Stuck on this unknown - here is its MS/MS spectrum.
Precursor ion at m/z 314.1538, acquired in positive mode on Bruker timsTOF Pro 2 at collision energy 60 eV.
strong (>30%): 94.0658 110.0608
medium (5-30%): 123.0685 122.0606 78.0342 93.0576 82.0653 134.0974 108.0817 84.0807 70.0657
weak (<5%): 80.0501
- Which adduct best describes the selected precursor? [M+H]+
- Molecular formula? C14H23N3O3S
- SMILES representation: CCS(=O)(=O)NC1CCCN(Cc2ccn(C)c(=O)c2)C1
